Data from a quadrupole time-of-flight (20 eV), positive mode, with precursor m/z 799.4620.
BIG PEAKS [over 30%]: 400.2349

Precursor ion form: [2M+H]+. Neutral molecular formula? C21H29N5O3. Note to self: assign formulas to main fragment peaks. 400.2349 C21H30N5O3+.
